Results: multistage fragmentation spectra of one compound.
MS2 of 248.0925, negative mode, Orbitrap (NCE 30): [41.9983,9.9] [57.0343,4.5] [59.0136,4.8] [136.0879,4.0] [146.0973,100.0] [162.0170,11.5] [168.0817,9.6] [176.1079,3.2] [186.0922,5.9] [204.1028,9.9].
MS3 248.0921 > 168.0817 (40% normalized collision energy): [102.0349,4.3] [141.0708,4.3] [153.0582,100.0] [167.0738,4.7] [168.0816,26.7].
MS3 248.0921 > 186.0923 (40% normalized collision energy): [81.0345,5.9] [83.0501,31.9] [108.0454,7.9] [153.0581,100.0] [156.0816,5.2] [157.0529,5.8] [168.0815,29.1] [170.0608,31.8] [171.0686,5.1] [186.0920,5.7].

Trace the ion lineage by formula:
C13H14NO4- -(CH4O4)-> C12H10N-
C13H14NO4- -(CH2O3)-> C12H12NO-
- Precursor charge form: [M-H]-
- What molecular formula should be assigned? C13H15NO4
- Candidate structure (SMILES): CC1OCC(=O)N(Cc2ccccc2)C1C(=O)O
